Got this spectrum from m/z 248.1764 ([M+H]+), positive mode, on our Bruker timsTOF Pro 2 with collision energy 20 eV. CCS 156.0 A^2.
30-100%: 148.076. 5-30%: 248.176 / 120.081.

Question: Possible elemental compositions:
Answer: C11H22FN3O2 (-1.9 ppm), C14H21N3O (+2.7 ppm), C13H26ClNO (-4.7 ppm); 5 CHNOPSFCl formulas within 10 ppm
Question: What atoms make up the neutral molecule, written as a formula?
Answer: C14H21N3O
Question: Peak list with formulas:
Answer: 148.076 C9H10NO+, 120.081 C8H10N+
Question: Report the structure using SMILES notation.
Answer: NC1CCCN(C(=O)CCCc2ccccn2)C1
